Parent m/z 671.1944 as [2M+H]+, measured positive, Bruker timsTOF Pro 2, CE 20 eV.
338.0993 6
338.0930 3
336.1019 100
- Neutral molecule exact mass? 335.0940
- From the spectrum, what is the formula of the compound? C15H17N3O4S
- What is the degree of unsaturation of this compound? 9
